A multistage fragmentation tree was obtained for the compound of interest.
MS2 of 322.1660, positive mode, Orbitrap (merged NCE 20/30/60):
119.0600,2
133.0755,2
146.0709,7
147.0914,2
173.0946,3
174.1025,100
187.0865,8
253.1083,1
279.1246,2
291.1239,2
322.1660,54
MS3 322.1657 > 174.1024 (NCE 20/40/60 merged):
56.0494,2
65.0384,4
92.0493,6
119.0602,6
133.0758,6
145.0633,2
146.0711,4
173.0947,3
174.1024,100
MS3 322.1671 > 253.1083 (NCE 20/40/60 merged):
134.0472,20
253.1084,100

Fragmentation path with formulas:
C18H20N5O+ -(C8H8N2O)-> C10H12N3+
Q: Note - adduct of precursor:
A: [M+H]+
Q: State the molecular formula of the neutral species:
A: C18H19N5O
Q: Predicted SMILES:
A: CN(c1nc2ccccc2o1)C1CN(c2cc3c(nn2)CCC3)C1
